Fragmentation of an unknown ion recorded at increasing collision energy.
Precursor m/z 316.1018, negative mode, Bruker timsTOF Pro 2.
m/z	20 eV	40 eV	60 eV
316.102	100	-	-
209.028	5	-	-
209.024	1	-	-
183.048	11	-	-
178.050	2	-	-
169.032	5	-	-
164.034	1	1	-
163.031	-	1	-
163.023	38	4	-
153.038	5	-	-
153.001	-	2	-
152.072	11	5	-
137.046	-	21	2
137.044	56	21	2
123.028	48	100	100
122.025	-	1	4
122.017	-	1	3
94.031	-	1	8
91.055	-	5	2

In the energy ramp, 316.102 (C17H18NO3S-) starts as the base peak and 123.028 (C7H7S-) ends as it.
Ionization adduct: [M-H]-. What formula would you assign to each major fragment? 163.023 C9H7OS-, 152.072 C8H10NO2-, 137.044 C8H9S-, 123.028 C7H7S-. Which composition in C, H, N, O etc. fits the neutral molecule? C17H19NO3S. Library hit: N-(3,5-dimethoxyphenyl)-2-[(4-methylphenyl)sulfanyl]acetamide. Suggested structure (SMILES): COc1cc(NC(=O)CSc2ccc(C)cc2)cc(OC)c1.
